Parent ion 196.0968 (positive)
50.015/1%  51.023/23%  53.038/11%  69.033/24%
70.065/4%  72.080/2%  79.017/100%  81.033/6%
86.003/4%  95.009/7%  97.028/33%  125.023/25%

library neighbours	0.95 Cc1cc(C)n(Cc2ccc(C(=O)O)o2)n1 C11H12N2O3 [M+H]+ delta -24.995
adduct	[M+H]+
formula	C10H13NO3
precursor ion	C10H14NO3+
smiles	c1cc(CN2CCCC2)oc1C(=O)O
instrument	Orbitrap ID-X
collision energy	NCE 60
